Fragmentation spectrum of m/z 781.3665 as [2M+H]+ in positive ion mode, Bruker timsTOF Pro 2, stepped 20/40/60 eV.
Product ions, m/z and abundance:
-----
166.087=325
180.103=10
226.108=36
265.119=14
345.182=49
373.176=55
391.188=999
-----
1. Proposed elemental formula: C20H26N2O6
2. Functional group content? carboxylic acid; amide; lactam; methoxy; benzene ring
3. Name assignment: 4-[1-(3,4-dimethoxyphenyl)-5-oxopyrrolidine-3-amido]cyclohexane-1-carboxylic acid
4. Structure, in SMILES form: COc1ccc(N2CC(C(=O)NC3CCC(C(=O)O)CC3)CC2=O)cc1OC
